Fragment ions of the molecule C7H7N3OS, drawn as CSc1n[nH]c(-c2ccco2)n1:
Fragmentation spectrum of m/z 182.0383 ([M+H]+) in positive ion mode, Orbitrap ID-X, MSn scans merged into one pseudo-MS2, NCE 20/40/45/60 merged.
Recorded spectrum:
strong (>30%): 182.0384 94.0287
medium (5-30%): 167.0148 89.0166 67.0415
weak (<5%): 154.0433 108.0317 81.0446 74.0057 62.0058 46.9949 43.0290
